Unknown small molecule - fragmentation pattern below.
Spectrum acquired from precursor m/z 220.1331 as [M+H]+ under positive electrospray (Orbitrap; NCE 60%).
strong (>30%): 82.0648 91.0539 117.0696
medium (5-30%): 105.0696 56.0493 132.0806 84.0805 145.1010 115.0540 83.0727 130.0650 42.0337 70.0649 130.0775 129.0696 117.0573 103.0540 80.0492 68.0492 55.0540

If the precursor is [M+H]+, then M = 220.1331 - 1.0073 = 219.1258 Da.
Got 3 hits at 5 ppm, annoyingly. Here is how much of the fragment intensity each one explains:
C13H17NO2 -0.5 ppm, 100%
C8H18ClN5 +3.4 ppm, 43%
C6H17N7S -3.6 ppm, 44%
Peak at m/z 91.0539: consistent with C7H7+ from C13H17NO2, impossible for C6H17N7S.
Fragments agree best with C13H17NO2, which has 6 rings plus double bonds and a -0.5 ppm error.
Interpretation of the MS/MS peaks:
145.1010 C11H13+, loss of C2H5NO2
117.0696 C9H9+, loss of C4H9NO2
115.0540 C9H7+, loss of C4H11NO2
105.0696 C8H9+, loss of C5H9NO2
91.0539 C7H7+, loss of C6H11NO2; benzyl/tropylium
84.0805 C5H10N+, loss of C8H8O2; tetrahydropyridinium (piperidine type)
83.0727 C5H9N+, loss of C8H9O2
82.0648 C5H8N+, loss of C8H10O2
56.0493 C3H6N+, loss of C10H12O2
Bond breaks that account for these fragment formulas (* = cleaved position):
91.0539 *C(*)c1ccccc1
84.0805 *C1CCNCC1
83.0727 *C1CCNCC1
82.0648 *C1CCNCC1
Taken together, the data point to a-Phenyl-4-piperidineacetic acid (C13H17NO2; O=C(O)C(c1ccccc1)C1CCNCC1).
A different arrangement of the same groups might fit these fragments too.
